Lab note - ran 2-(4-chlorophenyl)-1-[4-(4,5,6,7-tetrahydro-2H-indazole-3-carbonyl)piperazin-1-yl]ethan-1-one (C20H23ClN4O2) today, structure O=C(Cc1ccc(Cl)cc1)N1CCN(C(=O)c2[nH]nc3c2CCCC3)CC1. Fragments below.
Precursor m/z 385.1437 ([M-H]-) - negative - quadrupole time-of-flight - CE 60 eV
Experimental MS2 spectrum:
118.065 10 C8H8N-
119.061 14 C7H7N2-
120.082 13 C8H10N-
121.077 100 C7H9N2-
125.016 8 C7H6Cl-
147.092 18
150.996 6 C8H4ClO-
164.083 4 C8H10N3O-
178.098 12 C9H12N3O-
190.099 11 C10H12N3O-
231.125 6 C12H15N4O-
233.141 58 C12H17N4O-
Ion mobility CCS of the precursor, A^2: 202.4
